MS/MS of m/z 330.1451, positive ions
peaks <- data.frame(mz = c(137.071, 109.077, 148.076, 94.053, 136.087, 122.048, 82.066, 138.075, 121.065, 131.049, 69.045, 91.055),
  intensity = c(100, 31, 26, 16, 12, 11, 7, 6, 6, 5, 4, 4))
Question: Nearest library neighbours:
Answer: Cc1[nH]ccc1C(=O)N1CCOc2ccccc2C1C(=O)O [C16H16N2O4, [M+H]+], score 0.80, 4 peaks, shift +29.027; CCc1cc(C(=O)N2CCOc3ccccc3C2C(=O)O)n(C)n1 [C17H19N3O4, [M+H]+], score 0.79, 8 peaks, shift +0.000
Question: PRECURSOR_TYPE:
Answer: [M+H]+
Question: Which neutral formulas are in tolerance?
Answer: C17H19N3O4 (+0.8 ppm), C13H23F3NO3P (+3.2 ppm), C13H26F2NO2PS (-3.6 ppm), C12H28ClN3OS2 (+4.8 ppm); 47 CHNOPSFCl formulas within 10 ppm
Question: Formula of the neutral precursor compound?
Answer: C17H19N3O4
Question: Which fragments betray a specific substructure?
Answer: 91.055 = benzyl/tropylium
Question: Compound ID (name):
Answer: 4-[2-(propan-2-yl)-1H-imidazole-4-carbonyl]-2,3,4,5-tetrahydro-1,4-benzoxazepine-5-carboxylic acid
Question: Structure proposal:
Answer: CC(C)c1nc(C(=O)N2CCOc3ccccc3C2C(=O)O)c[nH]1
Question: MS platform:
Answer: Bruker timsTOF Pro 2
Question: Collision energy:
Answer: 60 eV
Question: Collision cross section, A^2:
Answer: 179.3
